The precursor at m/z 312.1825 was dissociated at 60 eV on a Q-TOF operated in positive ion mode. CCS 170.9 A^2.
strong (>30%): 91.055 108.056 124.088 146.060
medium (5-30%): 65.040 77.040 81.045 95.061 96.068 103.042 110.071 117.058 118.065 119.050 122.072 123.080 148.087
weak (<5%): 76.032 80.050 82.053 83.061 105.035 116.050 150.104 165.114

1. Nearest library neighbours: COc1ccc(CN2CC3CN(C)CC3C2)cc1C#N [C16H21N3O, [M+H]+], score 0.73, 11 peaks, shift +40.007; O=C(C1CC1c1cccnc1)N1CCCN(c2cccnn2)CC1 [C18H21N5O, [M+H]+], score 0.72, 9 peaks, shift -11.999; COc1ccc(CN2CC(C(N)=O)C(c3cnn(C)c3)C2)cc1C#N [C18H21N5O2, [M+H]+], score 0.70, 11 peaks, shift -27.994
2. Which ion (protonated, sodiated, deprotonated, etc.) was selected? [M+H]+
3. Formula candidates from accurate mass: C14H22FN5O2 (-1.7 ppm), C17H21N5O (+2.0 ppm), C15H26N3O2P (-3.3 ppm), C10H26N5O4P (+9.6 ppm); 21 CHNOPSFCl formulas within 10 ppm
4. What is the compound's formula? C17H21N5O
5. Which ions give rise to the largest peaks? 146.060 C9H8NO+; 124.088 C6H10N3+; 108.056 C5H6N3+; 91.055 C7H7+; 77.040 C6H5+
6. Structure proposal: COc1ccc(CNC2CCN(c3cnn(C)c3)C2)cc1C#N
